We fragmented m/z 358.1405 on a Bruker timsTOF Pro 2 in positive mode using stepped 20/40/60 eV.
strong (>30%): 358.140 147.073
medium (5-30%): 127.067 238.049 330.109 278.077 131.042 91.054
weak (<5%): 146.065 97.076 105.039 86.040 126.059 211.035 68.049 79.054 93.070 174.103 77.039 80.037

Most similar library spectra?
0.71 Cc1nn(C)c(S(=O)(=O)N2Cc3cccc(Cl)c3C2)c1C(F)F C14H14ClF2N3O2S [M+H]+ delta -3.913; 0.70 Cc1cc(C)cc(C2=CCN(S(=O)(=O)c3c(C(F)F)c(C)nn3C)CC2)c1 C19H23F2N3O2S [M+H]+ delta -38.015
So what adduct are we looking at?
[M+H]+
What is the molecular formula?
C16H21F2N3O2S
Formula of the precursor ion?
C16H22F2N3O2S+
Which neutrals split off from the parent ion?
C2H4 (ethylene) to 330.109
Index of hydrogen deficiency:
7
Structural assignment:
Cc1nn(C)c(S(=O)(=O)N2CC3C4C=CC(CC4)C3C2)c1C(F)F
